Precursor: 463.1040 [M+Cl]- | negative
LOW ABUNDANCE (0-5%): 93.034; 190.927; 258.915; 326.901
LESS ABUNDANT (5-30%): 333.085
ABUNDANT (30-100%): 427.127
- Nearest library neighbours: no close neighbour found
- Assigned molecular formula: C23H19F3N2O3
- Determine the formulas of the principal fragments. 427.127 C23H18F3N2O3-
- In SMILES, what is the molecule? c1ccc(C(=O)Nc2ccccc2C(=O)NCCOc2ccccc2)c(C(F)(F)F)c1
- Which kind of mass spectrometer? Orbitrap ID-X
- CE: 15% (normalized)
